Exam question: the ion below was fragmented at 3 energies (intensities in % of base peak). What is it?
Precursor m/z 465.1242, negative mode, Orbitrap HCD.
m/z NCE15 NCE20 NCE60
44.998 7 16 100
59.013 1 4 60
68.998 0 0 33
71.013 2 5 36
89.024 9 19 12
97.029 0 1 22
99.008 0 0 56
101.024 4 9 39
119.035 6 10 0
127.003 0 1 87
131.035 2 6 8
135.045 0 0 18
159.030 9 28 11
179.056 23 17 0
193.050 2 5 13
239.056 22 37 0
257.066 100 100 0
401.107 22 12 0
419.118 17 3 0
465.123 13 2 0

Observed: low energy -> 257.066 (C11H13O7-) base peak; high energy -> 44.998 (CHO2-) base peak.
Q: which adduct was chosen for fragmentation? [M+HCOO]-. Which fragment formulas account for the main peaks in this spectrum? 419.118 C17H23O12-; 401.107 C17H21O11-; 257.066 C11H13O7-; 239.056 C11H11O6-; 193.050 C10H9O4-; 179.056 C6H11O6-; 159.030 C6H7O5-; 135.045 C8H7O2-. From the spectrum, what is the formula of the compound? C17H24O12. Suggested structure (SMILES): COC(=O)C1=COC(OC2OC(CO)C(O)C(O)C2O)C2C3(C)OC3C(O)C12O. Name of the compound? Sesamoside. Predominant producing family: Lamiaceae.
